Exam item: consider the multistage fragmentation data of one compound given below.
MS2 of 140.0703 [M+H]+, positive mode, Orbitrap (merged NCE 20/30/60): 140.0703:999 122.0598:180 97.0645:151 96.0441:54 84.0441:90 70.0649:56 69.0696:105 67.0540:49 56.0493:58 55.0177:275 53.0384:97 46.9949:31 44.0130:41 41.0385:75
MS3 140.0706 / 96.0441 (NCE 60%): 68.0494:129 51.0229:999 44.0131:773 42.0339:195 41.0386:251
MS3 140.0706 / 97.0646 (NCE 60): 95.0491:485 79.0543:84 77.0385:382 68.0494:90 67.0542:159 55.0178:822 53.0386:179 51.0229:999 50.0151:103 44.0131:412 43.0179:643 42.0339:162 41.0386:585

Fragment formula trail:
C7H10NO2+, minus C2H4O gives C5H6NO+
C7H10NO2+, minus CHNO gives C6H9O+
Candidate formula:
C7H9NO2
Proposed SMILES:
O=C1CCC2CCC(=O)N12
Compound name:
Rolziracetam
